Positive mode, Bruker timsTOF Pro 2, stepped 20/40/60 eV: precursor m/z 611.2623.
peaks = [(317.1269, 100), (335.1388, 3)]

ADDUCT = [2M+Na]+
NEUTRAL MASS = 294.1368
FORMULA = C18H18N2O2
FRAGMENTS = 317.1269 C18H18N2NaO2+
RDBE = 11
